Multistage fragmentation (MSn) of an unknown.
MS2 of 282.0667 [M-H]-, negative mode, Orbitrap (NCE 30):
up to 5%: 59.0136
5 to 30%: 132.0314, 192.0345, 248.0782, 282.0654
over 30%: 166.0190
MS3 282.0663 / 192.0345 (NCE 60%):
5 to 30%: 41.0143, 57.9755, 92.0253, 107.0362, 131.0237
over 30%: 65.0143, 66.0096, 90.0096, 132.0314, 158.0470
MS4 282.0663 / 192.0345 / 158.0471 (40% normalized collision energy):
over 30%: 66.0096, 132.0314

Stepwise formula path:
C10H12N5O3S-, minus C3H6O3 gives C7H6N5S-, minus H2S gives C7H4N5-
Question: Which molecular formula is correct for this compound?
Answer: C10H13N5O3S
Question: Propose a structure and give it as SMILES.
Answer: Nc1nc(S)c2ncn(C3CC(O)C(CO)O3)c2n1
